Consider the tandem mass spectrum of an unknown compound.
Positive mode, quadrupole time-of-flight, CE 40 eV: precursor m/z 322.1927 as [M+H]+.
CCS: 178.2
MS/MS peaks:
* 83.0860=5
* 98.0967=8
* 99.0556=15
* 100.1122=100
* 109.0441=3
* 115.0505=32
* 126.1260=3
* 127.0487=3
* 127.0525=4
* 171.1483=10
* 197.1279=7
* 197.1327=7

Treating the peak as [M+H]+ leaves a neutral of 322.1927 - 1.0073 = 321.1854 Da.
Taking C17H24FN3O2 from the 16 candidates at 10 ppm (+0.5 ppm error, RDBE 7).
Here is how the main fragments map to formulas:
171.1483 C9H19N2O+, loss of C8H6FNO
115.0505 C4H7N2O2+, loss of C13H18FN
100.1122 C6H14N+, loss of C11H11FN2O2
99.0556 C4H7N2O+, loss of C13H18FNO
98.0967 C6H12N+, loss of C11H13FN2O2
In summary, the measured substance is N1(C(=O)C(C)NC(=O)NCc2cccc(F)c2)CCCCC1C, of composition C17H24FN3O2.
